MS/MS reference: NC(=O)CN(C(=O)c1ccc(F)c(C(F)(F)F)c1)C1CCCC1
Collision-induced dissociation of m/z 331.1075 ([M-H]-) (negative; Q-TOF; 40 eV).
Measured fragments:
LARGE, >30% at m/z 98.012	163.018	180.027	219.032	228.083	248.089	291.096.
MEDIUM, 5-30% at m/z 143.011	160.020	162.035	167.083	174.023	202.019	203.025	208.077	245.010	288.100	289.080.
SMALL, <5% at m/z 243.094	244.027.
CCS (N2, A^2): 172.8
